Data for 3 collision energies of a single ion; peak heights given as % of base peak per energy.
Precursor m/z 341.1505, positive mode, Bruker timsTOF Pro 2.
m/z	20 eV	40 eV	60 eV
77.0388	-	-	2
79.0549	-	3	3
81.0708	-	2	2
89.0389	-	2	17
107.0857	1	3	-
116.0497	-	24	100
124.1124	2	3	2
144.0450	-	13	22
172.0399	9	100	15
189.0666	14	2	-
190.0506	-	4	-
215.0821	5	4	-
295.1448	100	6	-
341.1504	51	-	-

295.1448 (C18H19N2O2+) dominates at low energy and 116.0497 (C8H6N+) at high energy.
Question: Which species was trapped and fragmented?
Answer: [M+H]+
Question: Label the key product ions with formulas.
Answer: 295.1448 C18H19N2O2+; 189.0666 C10H9N2O2+; 172.0399 C10H6NO2+; 144.0450 C9H6NO+; 116.0497 C8H6N+; 89.0389 C7H5+
Question: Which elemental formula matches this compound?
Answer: C19H20N2O4
Question: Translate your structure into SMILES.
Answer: O=C(O)C1CC2CCCCC2N1C(=O)c1coc(-c2ccccc2)n1
